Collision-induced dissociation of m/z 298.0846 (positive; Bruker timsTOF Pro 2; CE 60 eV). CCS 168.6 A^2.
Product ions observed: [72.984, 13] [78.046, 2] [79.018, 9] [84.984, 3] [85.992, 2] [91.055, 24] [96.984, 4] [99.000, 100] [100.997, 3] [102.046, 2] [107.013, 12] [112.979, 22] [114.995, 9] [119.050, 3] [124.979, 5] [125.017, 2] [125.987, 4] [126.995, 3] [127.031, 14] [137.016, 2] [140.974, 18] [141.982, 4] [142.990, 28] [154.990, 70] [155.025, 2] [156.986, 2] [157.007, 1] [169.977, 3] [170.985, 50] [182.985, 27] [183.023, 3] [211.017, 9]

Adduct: [M+H]+
Formula: C14H16ClNO4
Groups: amide, alcohol, benzene ring, aryl chloride
Smiles: O=C(c1cc(Cl)c2c(c1)OCCCO2)N1CCC1CO
